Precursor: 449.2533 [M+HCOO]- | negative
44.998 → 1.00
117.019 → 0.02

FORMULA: C24H36O5
FRAGMENTS: 44.998 CHO2-
CLASS: Delta valerolactones
NP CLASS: Polyketides / Cyclic polyketides
SMILES: CCC(C)C(=O)OC1CC(C)C=C2C=CC(C)C(CCC3CC(O)CC(=O)O3)C21
NAME: lovastatin
REPORTED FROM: Aspergillus terreus, Monascus ruber, Monascus purpureus and others
INSTRUMENT: Orbitrap ID-X
COLLISION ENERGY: 15% (normalized)
